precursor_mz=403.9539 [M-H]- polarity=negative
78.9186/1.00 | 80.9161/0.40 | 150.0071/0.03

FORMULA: C16H12BrN3OS2
SMILES: O=C(Cc1ccc(Br)cc1)Nc1ccc(Sc2nncs2)cc1
INSTRUMENT: Bruker timsTOF Pro 2
COLLISION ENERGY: 60 eV
CCS: 191.3
